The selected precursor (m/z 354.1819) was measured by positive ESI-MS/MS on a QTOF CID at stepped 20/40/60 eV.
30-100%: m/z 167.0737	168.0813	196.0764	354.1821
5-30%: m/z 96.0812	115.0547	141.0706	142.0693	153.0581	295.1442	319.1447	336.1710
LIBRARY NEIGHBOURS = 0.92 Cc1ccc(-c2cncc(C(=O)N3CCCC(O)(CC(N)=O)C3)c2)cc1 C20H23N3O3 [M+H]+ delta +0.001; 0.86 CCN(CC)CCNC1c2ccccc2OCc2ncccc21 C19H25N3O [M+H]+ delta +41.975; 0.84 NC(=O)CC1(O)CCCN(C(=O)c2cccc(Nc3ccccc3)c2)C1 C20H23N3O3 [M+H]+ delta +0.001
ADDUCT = [M+H]+
FORMULA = C20H23N3O3
PRECURSOR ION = C20H24N3O3+
FRAGMENTS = 336.1710 C20H22N3O2+; 319.1447 C20H19N2O2+; 295.1442 C18H19N2O2+; 196.0764 C13H10NO+; 168.0813 C12H10N+; 167.0737 C12H9N+; 153.0581 C11H7N+; 96.0812 C6H10N+
RDBE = 11
GROUPS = amide, alcohol, benzene ring, pyridine, piperidine
SMILES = Cc1cccc(-c2cncc(C(=O)N3CCCC(O)(CC(N)=O)C3)c2)c1
